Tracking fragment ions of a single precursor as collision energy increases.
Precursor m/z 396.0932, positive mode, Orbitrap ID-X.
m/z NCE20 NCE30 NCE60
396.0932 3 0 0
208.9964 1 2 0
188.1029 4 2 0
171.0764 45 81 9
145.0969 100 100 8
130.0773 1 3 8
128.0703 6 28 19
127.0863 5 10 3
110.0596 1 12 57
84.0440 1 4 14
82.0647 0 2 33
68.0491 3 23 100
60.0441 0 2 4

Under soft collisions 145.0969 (C6H13N2O2+) leads; under hard collisions 68.0491 (C4H6N+) leads.
{"adduct": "[M+H]+", "fragments": "171.0764 C7H11N2O3+; 145.0969 C6H13N2O2+; 128.0703 C6H10NO2+; 127.0863 C6H11N2O+; 110.0596 C6H8NO+; 84.0440 C4H6NO+; 82.0647 C5H8N+; 68.0491 C4H6N+", "formula": "C17H22BrN3O3", "smiles": "NC(=O)CC1CN(C(=O)NCC2(c3cccc(Br)c3)CC2)CC1O"}
